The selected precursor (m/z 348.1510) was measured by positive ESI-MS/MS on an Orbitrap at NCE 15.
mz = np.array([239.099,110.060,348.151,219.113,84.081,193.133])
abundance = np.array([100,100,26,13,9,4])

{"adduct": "[M+H]+", "formula": "C18H19F2N3O2", "diagnostic_ions": "84.081 = tetrahydropyridinium (piperidine type)", "rdbe": "10", "groups": "urea; benzene ring; pyridine; piperidine; aryl fluoride", "smiles": "Cc1cccc(OC2CCN(C(=O)Nc3c(F)cccc3F)CC2)n1"}
